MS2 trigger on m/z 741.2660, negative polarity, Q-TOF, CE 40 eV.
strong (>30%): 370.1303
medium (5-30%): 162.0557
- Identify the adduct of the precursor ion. [2M-H]-
- State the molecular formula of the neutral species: C20H21NO6
- Exercise: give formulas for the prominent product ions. 370.1303 C20H20NO6-, 162.0557 C9H8NO2-
- Functional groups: carboxylic acid, amide, methoxy, benzene ring
- Deduced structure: COc1ccc(C(CC(=O)O)NC(=O)c2ccc3c(c2)CCO3)cc1OC
